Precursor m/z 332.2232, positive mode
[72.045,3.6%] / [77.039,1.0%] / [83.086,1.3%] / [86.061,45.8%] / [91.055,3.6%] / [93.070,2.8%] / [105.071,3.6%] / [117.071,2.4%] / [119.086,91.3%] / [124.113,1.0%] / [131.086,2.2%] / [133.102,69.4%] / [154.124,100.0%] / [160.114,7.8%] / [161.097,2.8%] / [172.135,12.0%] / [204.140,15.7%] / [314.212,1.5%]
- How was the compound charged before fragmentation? [M+H]+
- Monoisotopic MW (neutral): 331.2147
- Based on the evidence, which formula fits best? C20H29NO3
- Top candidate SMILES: C(Cc1cc(C)cc(C)c1)C(=O)N1CCOCC1C1CCCC1O
- Instrument: Bruker timsTOF Pro 2
- Energy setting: 40 eV
